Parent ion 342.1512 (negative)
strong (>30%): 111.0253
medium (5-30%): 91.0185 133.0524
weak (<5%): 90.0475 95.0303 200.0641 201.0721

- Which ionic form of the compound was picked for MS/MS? [M-H]-
- Theoretical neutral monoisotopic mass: 343.1584
- Formula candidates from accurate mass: C14H30ClNO4S (+0.2 ppm), C20H22FNO3 (+0.3 ppm), C13H30NO5PS (+0.7 ppm), C12H26FN3O5S (+2.2 ppm), C18H21F4NO (+7.4 ppm); 46 CHNOPSFCl formulas within 10 ppm
- Which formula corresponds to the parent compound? C20H22FNO3
- SMILES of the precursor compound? O=C(NC(CCO)C1CC1)c1cccc(COc2cccc(F)c2)c1
- Instrument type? Bruker timsTOF Pro 2
- Which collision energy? 60 eV
- CCS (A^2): 190.4
